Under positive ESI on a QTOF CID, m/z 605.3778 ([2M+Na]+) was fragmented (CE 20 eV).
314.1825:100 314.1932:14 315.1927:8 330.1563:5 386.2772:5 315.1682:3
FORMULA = C16H25N3O2
